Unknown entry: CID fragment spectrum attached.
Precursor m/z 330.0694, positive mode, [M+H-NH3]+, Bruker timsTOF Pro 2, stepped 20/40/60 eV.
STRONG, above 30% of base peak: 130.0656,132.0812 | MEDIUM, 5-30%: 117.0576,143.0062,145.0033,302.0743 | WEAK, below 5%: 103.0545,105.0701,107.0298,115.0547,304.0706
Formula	C18H16ClFN2O2
Smiles	NC(=O)C1Cc2ccccc2CN1C(=O)Cc1c(F)cccc1Cl
